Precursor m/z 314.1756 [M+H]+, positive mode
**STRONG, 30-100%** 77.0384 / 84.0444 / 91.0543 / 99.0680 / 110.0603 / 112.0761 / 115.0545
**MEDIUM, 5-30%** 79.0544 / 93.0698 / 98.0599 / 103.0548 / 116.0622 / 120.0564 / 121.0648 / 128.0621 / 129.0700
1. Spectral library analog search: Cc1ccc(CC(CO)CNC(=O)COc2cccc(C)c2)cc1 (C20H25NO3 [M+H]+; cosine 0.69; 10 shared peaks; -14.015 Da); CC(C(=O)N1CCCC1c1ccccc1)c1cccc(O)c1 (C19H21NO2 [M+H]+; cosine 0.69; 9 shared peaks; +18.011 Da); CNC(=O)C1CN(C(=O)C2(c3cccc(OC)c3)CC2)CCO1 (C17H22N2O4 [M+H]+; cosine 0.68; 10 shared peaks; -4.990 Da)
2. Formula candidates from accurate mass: C11H25ClFN5O2 (+0.8 ppm), C19H23NO3 (+1.7 ppm), C11H27N3O5S (+3.8 ppm), C9H24FN7O2S (-4.1 ppm), C14H24ClN5O (+4.4 ppm); 27 CHNOPSFCl formulas within 10 ppm
3. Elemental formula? C19H23NO3
4. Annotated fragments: 115.0545 C9H7+, 112.0761 C6H10NO+, 110.0603 C6H8NO+, 91.0543 C7H7+, 77.0384 C6H5+
5. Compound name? N-{2-[4-(prop-2-yn-1-yloxy)phenyl]ethyl}-6-oxaspiro[2.5]octane-1-carboxamide
6. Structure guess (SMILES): C#CCOc1ccc(CCNC(=O)C2CC23CCOCC3)cc1
7. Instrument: Bruker timsTOF Pro 2
8. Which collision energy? 60 eV
9. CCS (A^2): 172.5
